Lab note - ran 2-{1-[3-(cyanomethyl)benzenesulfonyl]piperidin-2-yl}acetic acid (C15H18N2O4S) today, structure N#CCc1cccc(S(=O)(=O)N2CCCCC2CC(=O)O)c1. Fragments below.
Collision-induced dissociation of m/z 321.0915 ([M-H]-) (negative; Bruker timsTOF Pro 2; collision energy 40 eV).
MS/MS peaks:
strong (>30%): 143.062 180.012 [C8H6NO2S-] 277.102 [C14H17N2O2S-]
medium (5-30%): 115.043 [C8H5N-] 116.051 [C8H6N-] 131.062 179.006 [C8H5NO2S-] 195.023 [C8H7N2O2S-]
